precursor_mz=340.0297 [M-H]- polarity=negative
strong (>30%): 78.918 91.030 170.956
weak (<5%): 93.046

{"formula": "C13H16BrN3O3", "precursor_ion": "C13H15BrN3O3-", "fragments": "170.956 C5H4BrN2-; 91.030 C5H3N2-; 78.918 Br-", "diagnostic_ions": "78.918 = bromide", "groups": "carboxylic acid; urea; pyridine; aryl bromide", "smiles": "O=C(Nc1ccncc1Br)NC1CCC(C(=O)O)CC1", "instrument": "Bruker timsTOF Pro 2", "collision_energy": "60 eV", "ccs": "175.2"}
